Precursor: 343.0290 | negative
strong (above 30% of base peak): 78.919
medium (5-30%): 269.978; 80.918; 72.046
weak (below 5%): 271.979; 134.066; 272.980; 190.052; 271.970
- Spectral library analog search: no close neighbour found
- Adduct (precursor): [M-H]-
- Neutral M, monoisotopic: 344.0372
- Which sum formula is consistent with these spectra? C13H17BrN2O4
- Fragment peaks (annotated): 269.978 C10H9BrNO3-; 78.919 Br-; 72.046 C3H6NO-
- What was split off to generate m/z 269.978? C3H7NO
- Which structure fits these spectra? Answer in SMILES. CNC(=O)CC1(O)CCCN(C(=O)c2coc(Br)c2)C1
- Instrument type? Bruker timsTOF Pro 2
- Collision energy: 20/40/60 eV combined
- Collision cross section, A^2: 168.7
